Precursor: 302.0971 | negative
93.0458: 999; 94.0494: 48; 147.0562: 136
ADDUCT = [M-H]-
NEUTRAL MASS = 303.1041
CANDIDATE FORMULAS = C15H17N3O2S (+0.8 ppm), C11H20ClF2NO4 (-1.7 ppm), C13H22NO3PS (-4.7 ppm), C10H23FNO4PS (-8.5 ppm), C11H13N9S (+9.6 ppm); 45 CHNOPSFCl formulas within 10 ppm
FORMULA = C15H17N3O2S
PRECURSOR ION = C15H16N3O2S-
RDBE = 9
SMILES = CCc1ccsc1C(=O)NCCC(=O)Nc1ccncc1
NAME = 3-[(3-ethylthiophen-2-yl)formamido]-N-(pyridin-4-yl)propanamide
INSTRUMENT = Bruker timsTOF Pro 2
COLLISION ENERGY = 40 eV
CCS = 172.2
